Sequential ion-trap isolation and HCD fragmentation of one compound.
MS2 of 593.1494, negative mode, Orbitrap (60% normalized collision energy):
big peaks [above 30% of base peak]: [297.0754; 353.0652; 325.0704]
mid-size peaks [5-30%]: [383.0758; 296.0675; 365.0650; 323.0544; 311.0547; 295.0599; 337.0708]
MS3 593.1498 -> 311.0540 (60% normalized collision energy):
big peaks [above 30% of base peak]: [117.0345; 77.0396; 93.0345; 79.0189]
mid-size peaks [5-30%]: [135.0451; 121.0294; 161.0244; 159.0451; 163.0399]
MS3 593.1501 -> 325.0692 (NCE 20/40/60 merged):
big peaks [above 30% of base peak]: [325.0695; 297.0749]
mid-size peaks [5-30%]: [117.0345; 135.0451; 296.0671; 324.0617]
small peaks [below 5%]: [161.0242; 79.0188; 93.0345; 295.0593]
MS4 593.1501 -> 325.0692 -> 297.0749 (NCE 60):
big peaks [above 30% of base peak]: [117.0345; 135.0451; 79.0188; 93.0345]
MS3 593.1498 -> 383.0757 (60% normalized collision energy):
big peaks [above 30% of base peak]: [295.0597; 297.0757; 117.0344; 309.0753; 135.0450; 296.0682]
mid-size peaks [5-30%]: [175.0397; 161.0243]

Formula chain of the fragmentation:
C27H29O15- -(C10H18O9)-> C17H11O6-
C27H29O15- -(C9H16O9)-> C18H13O6- -(CO)-> C17H13O5-
C27H29O15- -(C7H14O7)-> C20H15O8-
What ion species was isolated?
[M-H]-
Empirical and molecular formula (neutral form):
C27H30O15
Can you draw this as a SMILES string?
O=c1cc(-c2ccc(O)cc2)oc2c(C3OC(CO)C(O)C(O)C3O)c(O)c(C3OC(CO)C(O)C(O)C3O)c(O)c12
Substance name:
Vicenin 2
